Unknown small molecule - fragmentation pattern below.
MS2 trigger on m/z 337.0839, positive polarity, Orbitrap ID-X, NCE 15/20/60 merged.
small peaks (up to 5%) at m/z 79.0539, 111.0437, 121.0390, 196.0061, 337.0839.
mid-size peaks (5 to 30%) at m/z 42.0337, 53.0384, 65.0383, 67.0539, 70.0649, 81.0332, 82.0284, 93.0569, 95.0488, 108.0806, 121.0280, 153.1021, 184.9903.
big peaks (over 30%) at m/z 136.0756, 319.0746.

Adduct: [M+H]+
Neutral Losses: H2O (water) to 319.0746
Formula: C15H16N2O5S
Smiles: Cc1cc(C2CCCN2S(=O)(=O)c2ccccc2C(=O)O)on1
